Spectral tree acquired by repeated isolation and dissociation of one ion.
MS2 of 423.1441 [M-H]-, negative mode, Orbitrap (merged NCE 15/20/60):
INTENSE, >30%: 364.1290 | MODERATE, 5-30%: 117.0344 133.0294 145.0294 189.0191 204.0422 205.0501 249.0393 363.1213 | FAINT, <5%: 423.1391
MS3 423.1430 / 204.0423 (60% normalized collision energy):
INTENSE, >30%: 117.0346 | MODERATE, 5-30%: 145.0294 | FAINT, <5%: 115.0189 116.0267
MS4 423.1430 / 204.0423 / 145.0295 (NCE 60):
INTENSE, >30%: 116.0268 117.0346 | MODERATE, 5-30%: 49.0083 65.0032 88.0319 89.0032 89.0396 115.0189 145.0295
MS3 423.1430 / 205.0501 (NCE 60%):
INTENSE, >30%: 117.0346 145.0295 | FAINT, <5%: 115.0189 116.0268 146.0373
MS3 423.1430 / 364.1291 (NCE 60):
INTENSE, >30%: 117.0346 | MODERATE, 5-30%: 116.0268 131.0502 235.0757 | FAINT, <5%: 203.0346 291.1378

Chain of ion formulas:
C24H23O7-, minus C13H15O3 gives C11H8O4-, minus C2H3O2 gives C9H5O2-
C24H23O7-, minus C13H14O3 gives C11H9O4-
C24H23O7-, minus C2H3O2 gives C22H20O5-
Elemental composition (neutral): C24H24O7. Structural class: Fatty Acyls / Fatty acid esters. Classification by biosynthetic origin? Shikimates and Phenylpropanoids / Lignans / Neolignans. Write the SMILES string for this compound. COC(=O)C1(Cc2ccc(O)c(CC=C(C)C)c2)OC(=O)C(O)=C1c1ccc(O)cc1. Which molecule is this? butyrolactone i. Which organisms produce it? Aspergillus terreus, Aspergillus flavipes.
